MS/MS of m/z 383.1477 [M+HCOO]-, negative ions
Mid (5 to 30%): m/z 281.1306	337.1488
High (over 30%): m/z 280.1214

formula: C16H23ClN4O2
groups: amide, primary amine, tertiary amine, benzene ring, piperidine, aryl chloride
name: 2-amino-N-[({1-[(4-chlorophenyl)methyl]piperidin-4-yl}carbamoyl)methyl]acetamide
smiles: NCC(=O)NCC(=O)NC1CCN(Cc2ccc(Cl)cc2)CC1
instrument: Bruker timsTOF Pro 2
collision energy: 40 eV
